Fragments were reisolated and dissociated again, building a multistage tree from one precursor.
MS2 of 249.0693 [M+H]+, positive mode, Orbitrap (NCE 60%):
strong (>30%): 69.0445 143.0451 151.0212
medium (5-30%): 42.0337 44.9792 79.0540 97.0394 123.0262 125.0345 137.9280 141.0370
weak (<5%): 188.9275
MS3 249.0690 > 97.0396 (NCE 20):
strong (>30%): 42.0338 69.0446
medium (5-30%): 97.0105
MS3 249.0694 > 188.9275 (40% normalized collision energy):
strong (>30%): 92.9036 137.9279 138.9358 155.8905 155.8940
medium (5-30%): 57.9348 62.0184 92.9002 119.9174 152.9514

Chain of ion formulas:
C12H13N2O2S+ -(C8H8OS)-> C4H5N2O+
{"formula": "C12H12N2O2S", "name": "Enoximone", "smiles": "CSc1ccc(C(=O)c2[nH]c(=O)[nH]c2C)cc1"}
